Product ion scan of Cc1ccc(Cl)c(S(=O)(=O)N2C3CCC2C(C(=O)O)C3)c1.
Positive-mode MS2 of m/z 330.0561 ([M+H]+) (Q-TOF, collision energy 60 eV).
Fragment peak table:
         m/z    intensité
     153.022            2
     125.016          100
      99.000           23
      95.072            3
      94.066            5
      89.039           33
      80.050            2
      77.039            3
      68.051            2
